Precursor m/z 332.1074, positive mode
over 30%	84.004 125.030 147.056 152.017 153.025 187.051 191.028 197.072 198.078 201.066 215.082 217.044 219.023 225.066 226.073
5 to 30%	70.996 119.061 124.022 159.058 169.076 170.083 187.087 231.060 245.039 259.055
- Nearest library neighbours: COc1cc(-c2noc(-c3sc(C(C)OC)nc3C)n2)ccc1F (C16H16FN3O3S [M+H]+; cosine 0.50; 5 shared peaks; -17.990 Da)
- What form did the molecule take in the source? [M+H]+
- Enter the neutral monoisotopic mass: 331.0991
- Candidate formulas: C9H23ClN5O2PS (+0.8 ppm), C12H16F2N5O2P (-2.5 ppm), C16H17N3O3S (+3.2 ppm), C14H14FN7S (-4.3 ppm), C11H15F2N7OS (-7.7 ppm); 68 CHNOPSFCl formulas within 10 ppm
- Give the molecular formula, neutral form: C16H17N3O3S
- Elucidated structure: COC(C)c1nc(C)c(C(=O)N2CC(=O)Nc3ccccc32)s1
- MS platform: Bruker timsTOF Pro 2
- Which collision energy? 40 eV
